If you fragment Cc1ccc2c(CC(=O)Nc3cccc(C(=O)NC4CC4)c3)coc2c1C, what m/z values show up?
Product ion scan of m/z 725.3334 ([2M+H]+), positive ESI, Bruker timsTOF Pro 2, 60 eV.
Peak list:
Weak (≤ 5 %): 121.0654 / 264.1001 [C17H14NO2+]
Medium (5–30 %): 278.1175 [C18H16NO2+]
Strong (> 30 %): 146.0240 [C8H4NO2+] / 250.1233 [C17H16NO+] / 306.1124 [C19H16NO3+]
CCS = 266.0
